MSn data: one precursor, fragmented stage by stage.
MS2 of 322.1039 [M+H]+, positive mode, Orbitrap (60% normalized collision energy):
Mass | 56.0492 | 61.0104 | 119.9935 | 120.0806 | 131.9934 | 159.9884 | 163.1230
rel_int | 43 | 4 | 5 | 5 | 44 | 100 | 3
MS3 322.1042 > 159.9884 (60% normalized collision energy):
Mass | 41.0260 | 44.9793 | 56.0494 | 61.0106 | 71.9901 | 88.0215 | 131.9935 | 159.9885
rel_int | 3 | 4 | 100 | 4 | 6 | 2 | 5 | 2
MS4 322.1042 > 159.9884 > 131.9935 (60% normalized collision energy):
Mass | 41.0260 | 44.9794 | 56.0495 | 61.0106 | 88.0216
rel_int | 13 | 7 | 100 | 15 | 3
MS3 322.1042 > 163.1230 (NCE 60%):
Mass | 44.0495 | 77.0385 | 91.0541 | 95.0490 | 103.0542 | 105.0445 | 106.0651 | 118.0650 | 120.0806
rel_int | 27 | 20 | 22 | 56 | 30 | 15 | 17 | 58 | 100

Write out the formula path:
C15H20N3OS2+ -(C10H14N2)-> C5H6NOS2+ -(CO)-> C4H6NS2+
C15H20N3OS2+ -(C5H5NOS2)-> C10H15N2+
What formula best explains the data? C15H19N3OS2
Which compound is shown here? 2-(4,5-dihydro-1,3-thiazol-2-ylsulfanyl)-1-(4-phenylpiperazin-1-yl)ethanone
2D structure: O=C(CSC1=NCCS1)N1CCN(c2ccccc2)CC1
